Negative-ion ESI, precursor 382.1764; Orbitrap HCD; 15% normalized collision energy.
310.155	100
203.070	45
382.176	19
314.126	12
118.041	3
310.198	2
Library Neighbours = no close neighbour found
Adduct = [M-H]-
Neutral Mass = 383.1845
Formula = C21H25N3O4
Smiles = CCCc1cc(=O)oc2cc(OC(C)C(=O)NCCCn3ccnc3)ccc12
Name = N-[3-(1H-imidazol-1-yl)propyl]-2-[(2-oxo-4-propyl-2H-chromen-7-yl)oxy]propanamide
